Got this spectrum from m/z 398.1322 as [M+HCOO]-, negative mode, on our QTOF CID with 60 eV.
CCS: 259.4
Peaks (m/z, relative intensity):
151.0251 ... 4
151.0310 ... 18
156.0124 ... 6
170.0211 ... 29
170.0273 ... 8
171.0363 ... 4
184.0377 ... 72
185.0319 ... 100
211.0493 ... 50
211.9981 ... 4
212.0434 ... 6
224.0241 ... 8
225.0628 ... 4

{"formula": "C17H18F3N3O2", "smiles": "O=C1C(Nc2ccc(C#N)c(C(F)(F)F)c2)CCN1C1CCOCC1"}
